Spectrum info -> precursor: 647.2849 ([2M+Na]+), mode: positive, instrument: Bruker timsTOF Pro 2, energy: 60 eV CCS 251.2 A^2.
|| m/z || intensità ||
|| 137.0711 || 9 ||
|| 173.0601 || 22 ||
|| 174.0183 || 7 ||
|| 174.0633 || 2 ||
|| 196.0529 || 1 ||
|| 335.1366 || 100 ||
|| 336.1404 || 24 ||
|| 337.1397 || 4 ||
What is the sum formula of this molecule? C18H20N2O3. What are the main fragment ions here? 335.1366 C18H20N2NaO3+, 174.0183 C9H4NO3+. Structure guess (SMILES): O=C1NC(=O)c2c1cccc2C(=O)N(C1CCCCC1)C1CC1.
